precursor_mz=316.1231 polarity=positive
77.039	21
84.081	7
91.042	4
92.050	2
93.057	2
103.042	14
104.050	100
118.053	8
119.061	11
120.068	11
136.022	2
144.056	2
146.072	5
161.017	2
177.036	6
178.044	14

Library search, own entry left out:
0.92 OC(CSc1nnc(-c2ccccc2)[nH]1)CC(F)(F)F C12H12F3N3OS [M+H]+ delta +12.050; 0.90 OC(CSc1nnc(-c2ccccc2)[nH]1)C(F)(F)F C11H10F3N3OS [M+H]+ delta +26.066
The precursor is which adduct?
[M+H]+
Determine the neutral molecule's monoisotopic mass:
315.1154
Which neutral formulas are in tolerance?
C15H17N5OS (+1.4 ppm), C14H22ClN3OS (-4.4 ppm), C9H20Cl2FN7 (+5.4 ppm), C12H23F2NO2S2 (+6.3 ppm), C11H19F2NO7 (+9.1 ppm); 42 CHNOPSFCl formulas within 10 ppm
Formula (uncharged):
C15H17N5OS
What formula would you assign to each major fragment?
178.044 C8H8N3S+; 119.061 C7H7N2+; 77.039 C6H5+
Diagnostic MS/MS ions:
77.039 = phenyl
Best-matching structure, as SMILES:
CC(C)Cc1nc(CSc2nnc(-c3ccccc3)[nH]2)no1
Which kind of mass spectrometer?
Bruker timsTOF Pro 2
Energy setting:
60 eV
Collision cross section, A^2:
173.2
